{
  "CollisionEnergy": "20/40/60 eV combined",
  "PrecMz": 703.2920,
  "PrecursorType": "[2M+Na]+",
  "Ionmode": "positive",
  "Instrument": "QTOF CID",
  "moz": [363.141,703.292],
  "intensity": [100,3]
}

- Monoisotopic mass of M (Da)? 340.1511
- Which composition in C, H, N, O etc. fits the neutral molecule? C16H19F3N4O
